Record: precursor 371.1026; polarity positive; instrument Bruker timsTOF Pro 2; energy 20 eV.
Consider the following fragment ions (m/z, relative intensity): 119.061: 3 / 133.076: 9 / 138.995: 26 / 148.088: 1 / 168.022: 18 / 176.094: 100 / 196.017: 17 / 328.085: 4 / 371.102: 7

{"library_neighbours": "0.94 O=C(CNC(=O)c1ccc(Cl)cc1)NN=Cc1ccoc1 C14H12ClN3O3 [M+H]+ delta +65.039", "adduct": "[M+H]+", "neutral_mass": "370.0945", "candidate_formulas": "C12H18ClF3N6S (-0.3 ppm), C14H24ClO7P (+1.4 ppm), C17H15ClN6O2 (+2.2 ppm), C13H23Cl2F3O4 (+7.5 ppm), C10H22Cl2F2N4O4 (-8.9 ppm); 145 CHNOPSFCl formulas within 10 ppm", "formula": "C17H15ClN6O2", "precursor_ion": "C17H16ClN6O2+", "fragments": "196.017 C9H7ClNO2+, 176.094 C8H10N5+, 168.022 C8H7ClNO+, 138.995 C7H4ClO+, 133.076 C8H9N2+", "smiles": "Cn1nnnc1-c1cccc(NC(=O)CNC(=O)c2cccc(Cl)c2)c1"}
